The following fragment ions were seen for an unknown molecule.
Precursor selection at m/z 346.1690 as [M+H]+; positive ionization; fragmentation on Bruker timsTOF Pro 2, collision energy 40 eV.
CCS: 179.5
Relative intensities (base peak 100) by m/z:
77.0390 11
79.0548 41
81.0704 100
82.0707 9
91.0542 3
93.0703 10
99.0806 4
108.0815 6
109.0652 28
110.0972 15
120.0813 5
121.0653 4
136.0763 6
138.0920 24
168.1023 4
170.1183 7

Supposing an [M+H]+ ion, M works out to 346.1690 - 1.0073 = 345.1617 Da.
Formula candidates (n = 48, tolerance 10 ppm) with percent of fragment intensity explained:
C14H21F2N5O3 +1.4 ppm, 97%
C16H27NO5S +2.1 ppm, 97%
C20H19N5O +8.0 ppm, 97%
Although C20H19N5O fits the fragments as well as C16H27NO5S does, the formula is C16H27NO5S (+2.1 ppm, RDBE 4).
Identify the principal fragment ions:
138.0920 C8H12NO+, loss of C8H16O4S
110.0972 C7H12N+, loss of C9H16O5S
109.0652 C7H9O+, loss of C9H19NO4S
81.0704 C6H9+, loss of C10H19NO5S
79.0548 C6H7+, loss of C10H21NO5S
Annotated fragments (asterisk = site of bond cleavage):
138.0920 *C(=O)C1CC12CCN(*)CC2
110.0972 *C1CC12CCN(*)CC2
81.0704 *CC(*)C1CCC1
79.0548 *CC(*)C1CCC1
Hence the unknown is COC(=O)C1CC12CCN(S(=O)(=O)CC(OC)C1CCC1)CC2, corresponding to C16H27NO5S.
